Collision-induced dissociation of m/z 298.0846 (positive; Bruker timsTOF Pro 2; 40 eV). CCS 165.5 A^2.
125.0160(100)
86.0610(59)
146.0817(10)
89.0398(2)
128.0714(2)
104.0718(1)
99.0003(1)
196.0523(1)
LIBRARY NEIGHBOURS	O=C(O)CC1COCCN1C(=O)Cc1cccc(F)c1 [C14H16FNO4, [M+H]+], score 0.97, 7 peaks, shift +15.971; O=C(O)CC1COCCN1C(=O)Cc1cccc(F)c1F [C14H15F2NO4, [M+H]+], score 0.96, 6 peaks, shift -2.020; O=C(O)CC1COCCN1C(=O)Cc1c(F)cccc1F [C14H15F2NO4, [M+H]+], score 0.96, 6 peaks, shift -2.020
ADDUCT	[M+H]+
NEUTRAL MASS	297.0768
FORMULA	C14H16ClNO4
FRAGMENTS	146.0817 C6H12NO3+, 125.0160 C7H6Cl+, 86.0610 C4H8NO+
SMILES	O=C(O)CC1COCCN1C(=O)Cc1ccc(Cl)cc1
